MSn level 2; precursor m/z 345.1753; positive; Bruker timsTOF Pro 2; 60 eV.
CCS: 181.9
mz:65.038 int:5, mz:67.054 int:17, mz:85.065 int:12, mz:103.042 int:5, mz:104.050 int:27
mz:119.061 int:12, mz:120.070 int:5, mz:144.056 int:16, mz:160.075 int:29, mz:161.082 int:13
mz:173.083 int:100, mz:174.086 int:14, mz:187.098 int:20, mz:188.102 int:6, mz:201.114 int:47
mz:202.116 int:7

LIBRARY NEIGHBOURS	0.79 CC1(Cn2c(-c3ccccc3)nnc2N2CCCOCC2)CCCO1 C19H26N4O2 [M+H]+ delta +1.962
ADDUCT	[M+H]+
CANDIDATE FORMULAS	C18H24N4OS (+2.7 ppm), C17H26ClFN2O2 (+3.9 ppm), C11H25FN4O7 (-7.9 ppm); 50 CHNOPSFCl formulas within 10 ppm
FORMULA	C18H24N4OS
SMILES	n1(CC2CCCO2)c(-c2ccccc2)nnc1N1CCSC(C)C1
